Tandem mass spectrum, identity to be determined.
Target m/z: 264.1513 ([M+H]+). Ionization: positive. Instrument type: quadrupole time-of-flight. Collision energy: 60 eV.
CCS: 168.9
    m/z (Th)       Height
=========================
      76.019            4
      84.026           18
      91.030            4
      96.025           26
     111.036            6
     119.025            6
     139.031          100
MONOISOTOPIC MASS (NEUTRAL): 263.1434. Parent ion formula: C14H19FN3O+. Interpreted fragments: 139.031 C6H4FN2O+; 119.025 C6H3N2O+; 111.036 C5H4FN2+; 96.025 C5H3FN+. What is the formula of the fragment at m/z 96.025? C5H3FN+. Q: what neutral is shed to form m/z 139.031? C8H15N. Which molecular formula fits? C14H18FN3O. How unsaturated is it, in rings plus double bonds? 7. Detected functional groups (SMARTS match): urea; pyridine; aryl fluoride. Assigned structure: O=C(Nc1cncc(F)c1)N1CC2(CCCCC2)C1. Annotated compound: N-(5-fluoropyridin-3-yl)-2-azaspiro[3.5]nonane-2-carboxamide.
